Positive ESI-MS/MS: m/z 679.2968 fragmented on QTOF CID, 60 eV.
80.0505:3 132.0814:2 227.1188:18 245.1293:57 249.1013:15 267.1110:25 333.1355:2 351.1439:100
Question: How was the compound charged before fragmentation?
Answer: [2M+Na]+
Question: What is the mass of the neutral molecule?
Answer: 328.1535
Question: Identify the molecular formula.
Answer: C17H20N4O3
Question: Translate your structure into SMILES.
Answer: Cc1noc(C2CC(O)CN2CC(=O)N2CCc3ccccc32)n1
